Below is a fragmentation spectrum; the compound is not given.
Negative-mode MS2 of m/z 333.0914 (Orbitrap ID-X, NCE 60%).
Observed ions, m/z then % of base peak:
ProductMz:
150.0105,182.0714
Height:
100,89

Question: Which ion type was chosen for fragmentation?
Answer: [M-H]-
Question: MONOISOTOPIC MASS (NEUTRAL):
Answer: 334.0985
Question: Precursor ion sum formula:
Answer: C19H14ClN4-
Question: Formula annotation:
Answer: C19H15ClN4
Question: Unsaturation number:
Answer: 14
Question: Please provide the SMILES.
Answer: Cc1ccc(-c2cc3ncc(-c4ccc(Cl)cc4)c(N)n3n2)cc1
